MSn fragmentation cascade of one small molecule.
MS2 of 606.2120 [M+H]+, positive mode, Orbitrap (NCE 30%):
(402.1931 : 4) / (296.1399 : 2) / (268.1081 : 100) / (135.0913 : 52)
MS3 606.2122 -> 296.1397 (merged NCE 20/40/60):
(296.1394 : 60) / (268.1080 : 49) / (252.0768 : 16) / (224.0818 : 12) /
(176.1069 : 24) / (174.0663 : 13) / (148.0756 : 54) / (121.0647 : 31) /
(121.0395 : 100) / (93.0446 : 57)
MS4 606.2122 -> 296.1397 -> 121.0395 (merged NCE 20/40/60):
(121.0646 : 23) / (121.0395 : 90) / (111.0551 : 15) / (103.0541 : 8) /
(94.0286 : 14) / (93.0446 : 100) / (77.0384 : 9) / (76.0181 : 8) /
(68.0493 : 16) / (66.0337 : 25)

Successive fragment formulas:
C32H28F4N5O3+ -(C15H10F4N2O)-> C17H18N3O2+
Formula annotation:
C32H27F4N5O3
Molecular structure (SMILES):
c1ncccc1CN(C(=O)Cc1ccc(F)c(C(F)(F)F)c1)C(C)c1nc2ncccc2c(=O)n1-c1ccc(OCC)cc1
